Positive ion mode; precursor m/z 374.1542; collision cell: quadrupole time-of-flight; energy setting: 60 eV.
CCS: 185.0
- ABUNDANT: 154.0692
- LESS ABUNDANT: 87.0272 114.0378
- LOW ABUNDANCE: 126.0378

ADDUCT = [M+H]+
NEUTRAL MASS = 373.1460
FORMULA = C19H23N3O3S
PRECURSOR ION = C19H24N3O3S+
SMILES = C(C(=O)NC(C)(C)c1nc(C)c(C)s1)N1C(=O)C2C3C=CC(C3)C2C1=O
